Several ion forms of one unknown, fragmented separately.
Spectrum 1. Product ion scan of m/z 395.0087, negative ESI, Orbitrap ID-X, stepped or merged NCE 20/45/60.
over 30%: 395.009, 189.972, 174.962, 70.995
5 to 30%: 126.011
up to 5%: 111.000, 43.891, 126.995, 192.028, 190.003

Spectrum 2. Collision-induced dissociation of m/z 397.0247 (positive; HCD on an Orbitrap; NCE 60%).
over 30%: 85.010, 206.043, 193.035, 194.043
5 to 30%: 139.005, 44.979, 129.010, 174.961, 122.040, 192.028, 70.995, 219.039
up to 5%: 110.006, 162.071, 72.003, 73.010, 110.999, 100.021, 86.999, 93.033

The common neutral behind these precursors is 396.0160 from 395.0087 as [M-H]-; 396.0174 from 397.0247 as [M+H]+.
Which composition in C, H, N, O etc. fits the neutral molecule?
C17H14ClFN2O2S2
Peak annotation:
from the [M-H]- precursor, 189.972 C6H5ClNO2S-; 174.962 C6H4ClO2S-
Any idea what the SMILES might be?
O=S(=O)(NCCc1csc(-c2ccc(F)cc2)n1)c1cccc(Cl)c1
